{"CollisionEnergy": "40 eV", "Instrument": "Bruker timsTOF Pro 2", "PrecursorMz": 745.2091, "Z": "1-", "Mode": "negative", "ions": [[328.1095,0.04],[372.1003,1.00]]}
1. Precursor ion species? [2M-H]-
2. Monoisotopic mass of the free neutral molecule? 373.1081
3. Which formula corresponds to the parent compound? C20H20ClNO4
